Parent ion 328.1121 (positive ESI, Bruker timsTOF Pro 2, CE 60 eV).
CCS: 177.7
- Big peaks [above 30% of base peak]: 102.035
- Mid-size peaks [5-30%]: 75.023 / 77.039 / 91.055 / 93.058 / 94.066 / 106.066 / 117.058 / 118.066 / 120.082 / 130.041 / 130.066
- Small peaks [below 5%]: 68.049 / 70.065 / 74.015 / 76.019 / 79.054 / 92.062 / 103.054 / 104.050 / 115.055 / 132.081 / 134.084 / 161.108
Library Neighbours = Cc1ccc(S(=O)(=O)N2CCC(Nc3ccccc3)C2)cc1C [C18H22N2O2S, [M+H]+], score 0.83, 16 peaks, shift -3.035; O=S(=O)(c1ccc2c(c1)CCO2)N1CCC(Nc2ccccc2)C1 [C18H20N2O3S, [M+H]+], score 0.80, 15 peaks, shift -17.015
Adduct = [M+H]+
Candidate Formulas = C11H23Cl2N5S (-0.9 ppm), C17H17N3O2S (+2.1 ppm), C14H21ClF3NS (+3.9 ppm), C10H17F3N5O2P (-7.3 ppm), C11H17ClF3N5O (-7.8 ppm); 58 CHNOPSFCl formulas within 10 ppm
Formula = C17H17N3O2S
Precursor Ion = C17H18N3O2S+
Diagnostic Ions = 77.039 = phenyl
Groups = aniline nitrogen; nitrile; sulfonamide; benzene ring; pyrrolidine
Name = 4-{[3-(phenylamino)pyrrolidin-1-yl]sulfonyl}benzonitrile
Smiles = N#Cc1ccc(S(=O)(=O)N2CCC(Nc3ccccc3)C2)cc1
